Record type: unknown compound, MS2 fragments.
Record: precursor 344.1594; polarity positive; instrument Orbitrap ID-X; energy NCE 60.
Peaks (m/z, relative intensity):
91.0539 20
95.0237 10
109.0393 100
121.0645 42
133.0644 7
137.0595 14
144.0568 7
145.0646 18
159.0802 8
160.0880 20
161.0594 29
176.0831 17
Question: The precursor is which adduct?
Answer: [M+H]+
Question: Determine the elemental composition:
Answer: C18H21N3O4
Question: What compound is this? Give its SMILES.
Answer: COc1ccc(OC)c(C2CCCN2C(=O)c2ccnc(OC)n2)c1
